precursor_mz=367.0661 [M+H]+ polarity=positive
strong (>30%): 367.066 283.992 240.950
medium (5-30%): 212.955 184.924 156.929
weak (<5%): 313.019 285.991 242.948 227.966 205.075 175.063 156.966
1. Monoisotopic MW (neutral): 366.0579
2. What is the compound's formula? C16H19BrN2O3
3. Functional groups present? amide; tertiary amine; benzene ring; aryl bromide
4. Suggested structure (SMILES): O=C(NCCN1CC=CCC1)c1cc(Br)c2c(c1)OCCO2
5. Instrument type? Bruker timsTOF Pro 2
6. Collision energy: stepped 20/40/60 eV
7. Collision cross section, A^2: 181.0
